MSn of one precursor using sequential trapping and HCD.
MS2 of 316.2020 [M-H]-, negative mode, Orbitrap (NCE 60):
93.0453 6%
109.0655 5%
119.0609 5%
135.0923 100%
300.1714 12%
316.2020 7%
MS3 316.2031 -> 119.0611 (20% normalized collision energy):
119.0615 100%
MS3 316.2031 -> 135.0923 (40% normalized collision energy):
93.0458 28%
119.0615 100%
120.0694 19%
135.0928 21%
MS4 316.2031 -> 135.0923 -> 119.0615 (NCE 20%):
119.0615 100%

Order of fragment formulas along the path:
C18H26N3O2- -(C11H19NO2)-> C7H7N2-
C18H26N3O2- -(C10H15NO2)-> C8H11N2- -(CH4)-> C7H7N2-
Formula	C18H27N3O2
Smiles	CC(C)c1cncc(NC(=O)C2CCC(C(=O)N(C)C)CC2)c1
